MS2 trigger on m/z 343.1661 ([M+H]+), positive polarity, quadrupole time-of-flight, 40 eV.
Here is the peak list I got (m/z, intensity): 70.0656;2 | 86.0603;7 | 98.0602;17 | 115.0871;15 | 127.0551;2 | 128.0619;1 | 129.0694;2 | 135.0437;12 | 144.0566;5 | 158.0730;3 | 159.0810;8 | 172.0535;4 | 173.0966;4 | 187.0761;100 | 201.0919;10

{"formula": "C19H22N2O4", "smiles": "COc1ccc(-c2ccc(CCC(=O)N3CCC(C(N)=O)C3)o2)cc1"}
